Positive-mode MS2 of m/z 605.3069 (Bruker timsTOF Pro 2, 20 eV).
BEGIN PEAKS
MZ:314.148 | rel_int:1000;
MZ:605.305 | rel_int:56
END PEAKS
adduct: [2M+Na]+
neutral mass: 291.1583
formula: C15H21N3O3
fragments: 314.148 C15H21N3NaO3+
rdbe: 7
